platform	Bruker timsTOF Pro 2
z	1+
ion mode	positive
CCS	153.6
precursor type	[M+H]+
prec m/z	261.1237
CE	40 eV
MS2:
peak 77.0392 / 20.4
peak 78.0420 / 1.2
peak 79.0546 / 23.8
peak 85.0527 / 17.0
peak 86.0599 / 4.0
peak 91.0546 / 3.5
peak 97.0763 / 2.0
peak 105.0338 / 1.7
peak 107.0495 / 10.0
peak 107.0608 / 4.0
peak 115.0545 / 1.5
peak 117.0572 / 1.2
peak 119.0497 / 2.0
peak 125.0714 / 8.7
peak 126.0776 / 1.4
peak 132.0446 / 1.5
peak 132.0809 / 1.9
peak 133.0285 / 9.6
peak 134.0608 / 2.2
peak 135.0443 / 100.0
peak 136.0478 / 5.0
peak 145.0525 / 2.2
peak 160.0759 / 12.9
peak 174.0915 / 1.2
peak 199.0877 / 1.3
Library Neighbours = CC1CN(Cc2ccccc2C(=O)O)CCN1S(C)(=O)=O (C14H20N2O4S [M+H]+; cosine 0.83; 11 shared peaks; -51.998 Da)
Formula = C14H16N2O3
Diagnostic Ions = 91.0546 = benzyl/tropylium; 77.0392 = phenyl
Smiles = Cc1noc(C)c1N(C)Cc1ccccc1C(=O)O
Name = 2-{[(3,5-dimethyl-1,2-oxazol-4-yl)(methyl)amino]methyl}benzoic acid
